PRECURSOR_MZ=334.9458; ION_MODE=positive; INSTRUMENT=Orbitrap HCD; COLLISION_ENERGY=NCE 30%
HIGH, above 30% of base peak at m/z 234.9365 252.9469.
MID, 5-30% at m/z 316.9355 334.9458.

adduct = [M+H]+
formula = C8H7IN4OS
precursor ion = C8H8IN4OS+
smiles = Cn1cc(I)c(C(=O)Nc2nccs2)n1
